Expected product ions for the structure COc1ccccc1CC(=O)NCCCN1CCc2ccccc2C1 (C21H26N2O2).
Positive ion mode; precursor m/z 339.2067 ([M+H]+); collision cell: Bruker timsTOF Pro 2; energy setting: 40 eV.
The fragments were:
S, above 30% of base peak: 121.065, 206.118 | M, 5-30%: 91.055, 150.092 | W, below 5%: 93.070, 146.097, 149.060, 174.128
Collision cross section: 181.2
